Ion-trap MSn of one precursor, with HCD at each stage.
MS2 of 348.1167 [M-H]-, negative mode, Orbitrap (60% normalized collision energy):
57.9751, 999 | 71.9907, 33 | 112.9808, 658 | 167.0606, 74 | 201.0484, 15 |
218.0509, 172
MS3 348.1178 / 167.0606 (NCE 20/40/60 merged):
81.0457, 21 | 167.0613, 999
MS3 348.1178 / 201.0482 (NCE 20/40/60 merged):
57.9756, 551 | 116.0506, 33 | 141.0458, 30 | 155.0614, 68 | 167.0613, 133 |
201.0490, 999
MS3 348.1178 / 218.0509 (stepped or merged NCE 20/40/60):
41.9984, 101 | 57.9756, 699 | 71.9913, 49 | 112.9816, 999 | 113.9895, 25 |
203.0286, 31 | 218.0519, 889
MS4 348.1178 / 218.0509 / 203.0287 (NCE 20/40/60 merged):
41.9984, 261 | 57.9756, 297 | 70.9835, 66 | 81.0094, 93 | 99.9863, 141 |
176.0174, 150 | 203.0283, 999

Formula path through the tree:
C20H18N3OS-, minus C9H11NOS gives C11H7N2-
C20H18N3OS-, minus C9H9NO gives C11H9N2S-
C20H18N3OS-, minus C9H8N gives C11H10N2OS-, minus CH3 gives C10H7N2OS-
Write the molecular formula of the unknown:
C20H19N3OS
Structural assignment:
CC(c1ccccc1)N1C(=O)C(Cc2c[nH]c3ccccc23)NC1=S
